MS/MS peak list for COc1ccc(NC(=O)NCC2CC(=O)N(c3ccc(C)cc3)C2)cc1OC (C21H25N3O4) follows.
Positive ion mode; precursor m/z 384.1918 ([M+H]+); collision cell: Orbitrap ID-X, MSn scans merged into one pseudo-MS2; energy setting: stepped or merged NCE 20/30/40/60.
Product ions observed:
strong (>30%): 98.0599 154.0860 188.1069 205.1335 231.1128
medium (5-30%): 55.0177 55.0541 66.0463 80.0493 81.0332 91.0541 94.0650 106.0650 107.0728 108.0442 120.0806 122.0598 123.0676 158.0962 384.1918
